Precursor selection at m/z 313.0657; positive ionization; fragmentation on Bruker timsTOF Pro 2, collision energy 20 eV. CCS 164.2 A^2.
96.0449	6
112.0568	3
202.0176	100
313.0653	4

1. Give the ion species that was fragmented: [M+H]+
2. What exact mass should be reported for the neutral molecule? 312.0580
3. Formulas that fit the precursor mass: C8H16F3O7P (-0.5 ppm), C13H13FN2O4S (+1.3 ppm), C16H12F4S (-3.7 ppm), C9H6F6N6 (+8.4 ppm), C9H15ClFN4O3P (+9.6 ppm); 77 CHNOPSFCl formulas within 10 ppm
4. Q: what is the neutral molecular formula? C13H13FN2O4S
5. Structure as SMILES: c1(C)cc(CS(=O)(=O)CC(=O)Nc2ccccc2F)no1
